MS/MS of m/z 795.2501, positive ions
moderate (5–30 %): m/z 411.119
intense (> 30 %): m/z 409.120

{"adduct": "[2M+Na]+", "formula": "C20H22N2O4S", "precursor_ion": "C40H44N4NaO8S2+", "rdbe": "11", "instrument": "Bruker timsTOF Pro 2", "collision_energy": "40 eV", "ccs": "268.3"}
